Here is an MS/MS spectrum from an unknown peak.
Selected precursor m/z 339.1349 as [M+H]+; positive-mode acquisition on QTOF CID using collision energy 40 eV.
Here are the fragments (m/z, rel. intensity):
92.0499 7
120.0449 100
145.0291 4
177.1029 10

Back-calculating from [M+H]+, 339.1349 - 1.0073 yields a neutral mass of 338.1276 Da.
70 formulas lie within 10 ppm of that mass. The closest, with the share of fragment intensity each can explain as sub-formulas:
C16H19FN2O5 -0.5 ppm, 100%
C12H18N8O2S +0.8 ppm, 100%
C19H18N2O4 +2.9 ppm, 100%
C9H16F2N8O4 +4.0 ppm, 100%
Equal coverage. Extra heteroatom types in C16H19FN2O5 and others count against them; C19H18N2O4 stands (+2.9 ppm, RDBE 12).
Major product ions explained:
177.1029 C10H13N2O+, loss of C9H6O3
145.0291 C9H5O2+, loss of C10H14N2O2
120.0449 C7H6NO+, loss of C12H13NO3
92.0499 C6H6N+, loss of C13H13NO4
Candidate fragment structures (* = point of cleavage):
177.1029 *CCCNC(=O)c1ccc(N*)cc1
145.0291 *C(=O)c1coc2ccccc12
92.0499 *Nc1ccc(*)cc1
Note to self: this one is O=C(NCCCO)c1ccc(NC(=O)c2coc3ccccc23)cc1, C19H18N2O4.
